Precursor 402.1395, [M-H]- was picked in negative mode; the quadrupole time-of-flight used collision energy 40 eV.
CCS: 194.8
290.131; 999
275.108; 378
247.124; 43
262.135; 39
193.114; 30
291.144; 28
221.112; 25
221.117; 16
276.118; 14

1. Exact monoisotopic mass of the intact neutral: 403.1463
2. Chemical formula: C21H23ClFN3O2
3. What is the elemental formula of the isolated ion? C21H22ClFN3O2-
4. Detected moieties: amide, aniline nitrogen, benzene ring, pyrrolidine, aryl fluoride, aryl chloride
5. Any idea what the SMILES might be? CC(NC(=O)c1ccccc1Cl)C(=O)NCC1CCN(c2ccc(F)cc2)C1
6. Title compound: 2-[(2-chlorophenyl)formamido]-N-{[1-(4-fluorophenyl)pyrrolidin-3-yl]methyl}propanamide
